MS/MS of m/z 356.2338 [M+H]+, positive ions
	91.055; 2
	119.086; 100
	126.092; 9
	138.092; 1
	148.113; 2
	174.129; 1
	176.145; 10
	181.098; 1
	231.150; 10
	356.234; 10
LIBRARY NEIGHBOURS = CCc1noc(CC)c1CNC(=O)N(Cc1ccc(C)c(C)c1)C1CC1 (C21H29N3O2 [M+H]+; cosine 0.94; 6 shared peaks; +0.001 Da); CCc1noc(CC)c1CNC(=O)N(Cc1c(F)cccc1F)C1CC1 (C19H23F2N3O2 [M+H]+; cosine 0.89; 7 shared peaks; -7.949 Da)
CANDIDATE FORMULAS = C15H35Cl2N5 (-1.2 ppm), C21H29N3O2 (+1.5 ppm), C17H35ClFNO3 (-6.8 ppm), C19H28F3N3 (+8.4 ppm), C18H30F5N (-9.3 ppm); 32 CHNOPSFCl formulas within 10 ppm
FORMULA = C21H29N3O2
FRAGMENTS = 231.150 C14H19N2O+; 176.145 C12H18N+; 126.092 C7H12NO+; 119.086 C9H11+
SMILES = CCc1ccc(CN(C(=O)NCc2c(CC)noc2CC)C2CC2)cc1
INSTRUMENT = Bruker timsTOF Pro 2
COLLISION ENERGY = 20 eV
CCS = 188.1
